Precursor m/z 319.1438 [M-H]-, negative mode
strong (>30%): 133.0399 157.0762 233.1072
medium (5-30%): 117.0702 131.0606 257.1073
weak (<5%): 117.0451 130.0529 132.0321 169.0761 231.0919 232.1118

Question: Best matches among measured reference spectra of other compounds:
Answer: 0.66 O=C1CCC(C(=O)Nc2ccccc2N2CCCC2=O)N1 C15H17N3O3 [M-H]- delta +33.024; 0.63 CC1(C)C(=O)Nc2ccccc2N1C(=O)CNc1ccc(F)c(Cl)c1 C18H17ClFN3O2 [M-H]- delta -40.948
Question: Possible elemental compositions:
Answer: C17H24ClF3 (-2.5 ppm), C18H19F3N2 (+3.3 ppm), C16H16N8 (+4.0 ppm), C20H20N2O2 (-4.4 ppm), C8H17F5N8 (+4.5 ppm); 17 CHNOPSFCl formulas within 5 ppm
Question: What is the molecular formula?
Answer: C20H20N2O2
Question: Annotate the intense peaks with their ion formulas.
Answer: 257.1073 C18H13N2-, 233.1072 C16H13N2-, 231.0919 C16H11N2-, 157.0762 C10H9N2-, 133.0399 C7H5N2O-, 131.0606 C8H7N2-, 130.0529 C8H6N2-, 117.0451 C7H5N2-
Question: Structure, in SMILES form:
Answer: Cc1ccc(C2Nc3ccccc3NC3=C2C(=O)OC(C)C3)cc1
Question: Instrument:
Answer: Orbitrap ID-X
Question: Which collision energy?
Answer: 60% (normalized)
